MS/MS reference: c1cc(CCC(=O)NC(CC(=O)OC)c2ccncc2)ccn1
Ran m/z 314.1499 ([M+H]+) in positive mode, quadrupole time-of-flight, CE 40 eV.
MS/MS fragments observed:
#Mass	intensity	annotation
181.097	9	C9H13N2O2+
180.090	14	C9H12N2O2+
164.071	10	C9H10NO2+
151.087	4	C8H11N2O+
134.060	14	C8H8NO+
132.045	6	C8H6NO+
122.060	7	C7H8NO+
121.077	35	C7H9N2+
108.069	18	C6H8N2+
107.061	27	C6H7N2+
106.065	100	C7H8N+
80.050	7	C5H6N+
CCS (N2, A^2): 172.0
